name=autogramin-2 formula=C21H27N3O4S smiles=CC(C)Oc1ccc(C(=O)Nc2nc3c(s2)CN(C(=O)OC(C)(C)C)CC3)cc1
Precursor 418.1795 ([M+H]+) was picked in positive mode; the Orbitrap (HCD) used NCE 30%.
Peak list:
peak_mz;intensity
163.0757;100
121.0287;30
362.1173;9
